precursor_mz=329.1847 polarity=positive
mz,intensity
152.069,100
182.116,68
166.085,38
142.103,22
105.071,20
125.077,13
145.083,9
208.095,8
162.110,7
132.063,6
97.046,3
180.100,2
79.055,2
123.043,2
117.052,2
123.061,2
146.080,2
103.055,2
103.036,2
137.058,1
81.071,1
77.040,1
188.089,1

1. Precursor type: [M+H]+
2. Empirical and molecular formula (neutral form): C17H23F3N2O
3. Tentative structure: C(=O)(NCCc1ccccc1)N1CCC(C(F)(F)F)C(C)(C)C1
4. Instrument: Bruker timsTOF Pro 2
5. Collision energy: 40 eV
6. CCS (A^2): 170.6
